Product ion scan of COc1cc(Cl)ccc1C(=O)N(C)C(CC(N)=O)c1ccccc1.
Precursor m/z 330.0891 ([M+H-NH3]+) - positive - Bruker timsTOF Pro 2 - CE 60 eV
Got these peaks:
Peak m/z|I(rel)|Ion
77.039|21|C6H5+
102.046|14|C8H6+
103.055|66|C8H7+
111.000|72|C6H4Cl+
125.988|100|C6H3ClO+
153.980|15|
169.006|81|C8H6ClO2+
